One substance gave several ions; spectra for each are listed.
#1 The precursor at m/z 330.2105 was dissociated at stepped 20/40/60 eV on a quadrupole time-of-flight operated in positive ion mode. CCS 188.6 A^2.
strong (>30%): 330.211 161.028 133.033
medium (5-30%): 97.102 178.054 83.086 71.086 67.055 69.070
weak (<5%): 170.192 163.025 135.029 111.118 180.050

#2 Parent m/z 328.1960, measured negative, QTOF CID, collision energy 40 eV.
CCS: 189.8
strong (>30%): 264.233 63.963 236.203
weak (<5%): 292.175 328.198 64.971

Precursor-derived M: 329.2032 from 330.2105 as [M+H]+, 329.2033 from 328.1960 as [M-H]-.
Formula	C17H31NO3S
Fragments	from the [M-H]- precursor, 264.233 C17H30NO-, 236.203 C15H26NO-, 63.963 O2S-
Smiles	CCC(C)(C)C1CCC(NC(=O)C2CCS(=O)(=O)CC2)CC1
